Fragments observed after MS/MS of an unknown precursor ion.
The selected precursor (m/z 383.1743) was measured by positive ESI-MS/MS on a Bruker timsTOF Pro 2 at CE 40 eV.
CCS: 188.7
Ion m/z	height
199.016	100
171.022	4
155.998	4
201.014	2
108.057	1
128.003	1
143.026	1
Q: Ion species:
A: [M+H]+
Q: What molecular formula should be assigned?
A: C19H27ClN2O4
Q: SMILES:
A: COc1cc(C(=O)N2CCC(CN3CCOCC3)CC2)cc(Cl)c1OC
